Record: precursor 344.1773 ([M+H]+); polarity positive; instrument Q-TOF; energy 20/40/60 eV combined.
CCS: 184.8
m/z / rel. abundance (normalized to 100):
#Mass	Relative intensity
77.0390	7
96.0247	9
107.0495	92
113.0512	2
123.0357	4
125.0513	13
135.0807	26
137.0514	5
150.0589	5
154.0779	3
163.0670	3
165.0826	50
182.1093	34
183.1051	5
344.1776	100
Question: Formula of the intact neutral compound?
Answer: C19H22FN3O2
Question: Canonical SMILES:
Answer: CCOc1ccc(CC(=O)NC2CCN(c3ncccc3F)C2)cc1
